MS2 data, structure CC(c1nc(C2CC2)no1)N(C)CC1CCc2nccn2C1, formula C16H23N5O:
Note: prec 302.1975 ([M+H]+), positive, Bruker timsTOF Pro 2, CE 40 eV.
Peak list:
mass/charge	height	Annotation
70.065	11	C4H8N+
72.081	63	C4H10N+
81.045	6	C4H5N2+
82.053	6	C4H6N2+
95.061	62	C5H7N2+
107.061	6	C6H7N2+
110.097	100	C7H12N+
113.071	8
119.061	21	C7H7N2+
121.077	22	C7H9N2+
133.077	8	C8H9N2+
135.093	30	C8H11N2+
161.108	23	C10H13N2+
178.098	4	C9H12N3O+
180.114	15	C9H14N3O+
192.150	97	C11H18N3+
